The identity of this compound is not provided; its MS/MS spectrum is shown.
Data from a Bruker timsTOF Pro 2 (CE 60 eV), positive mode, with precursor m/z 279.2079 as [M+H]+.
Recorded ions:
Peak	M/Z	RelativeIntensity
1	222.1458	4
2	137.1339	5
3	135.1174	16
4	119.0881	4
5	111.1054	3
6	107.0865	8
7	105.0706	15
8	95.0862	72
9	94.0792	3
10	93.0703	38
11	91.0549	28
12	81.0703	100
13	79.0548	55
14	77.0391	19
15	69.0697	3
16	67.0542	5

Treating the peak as [M+H]+ leaves a neutral of 279.2079 - 1.0073 = 278.2006 Da.
Considering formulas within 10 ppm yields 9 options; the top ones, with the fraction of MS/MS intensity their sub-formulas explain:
C16H26N2O2 +4.3 ppm, 98%
C11H24F2N6 -8.7 ppm, 51%
C9H23FN8O +9.8 ppm, 54%
C16H26N2O2 explains m/z 137.1339 as C10H17+, a fragment for which C9H23FN8O has no subformula.
Given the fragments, C16H26N2O2 is the most plausible formula (+4.3 ppm; RDBE 5).
How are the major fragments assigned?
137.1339 C10H17+, loss of C6H10N2O2
135.1174 C10H15+, loss of C6H12N2O2
107.0865 C8H11+, loss of C8H16N2O2
105.0706 C8H9+, loss of C8H18N2O2
95.0862 C7H11+, loss of C9H16N2O2
93.0703 C7H9+, loss of C9H18N2O2
91.0549 C7H7+, loss of C9H20N2O2
81.0703 C6H9+, loss of C10H18N2O2
79.0548 C6H7+, loss of C10H20N2O2
Structure: O=C(C1CCC2CCCCC2C1)N1CC(=O)N(CC)C1 (C16H26N2O2).
